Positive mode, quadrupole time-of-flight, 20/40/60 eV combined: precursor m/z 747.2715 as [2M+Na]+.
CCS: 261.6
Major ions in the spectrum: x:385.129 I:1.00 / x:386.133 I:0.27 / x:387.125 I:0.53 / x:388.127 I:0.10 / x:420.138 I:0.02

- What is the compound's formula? C19H23ClN2O3
- Give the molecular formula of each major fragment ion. 385.129 C19H23ClN2NaO3+
- What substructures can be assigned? amide, lactam, benzene ring, morpholine, aryl chloride
- Connectivity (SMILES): O=C1CC(C(=O)N2CCOC3CCCCC32)CN1c1ccc(Cl)cc1
